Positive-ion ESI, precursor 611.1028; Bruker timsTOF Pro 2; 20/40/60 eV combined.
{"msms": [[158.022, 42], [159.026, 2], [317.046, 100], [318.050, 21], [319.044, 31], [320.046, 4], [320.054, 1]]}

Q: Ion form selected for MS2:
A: [2M+Na]+
Q: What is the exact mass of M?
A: 294.0571
Q: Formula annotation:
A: C14H12ClFN2O2
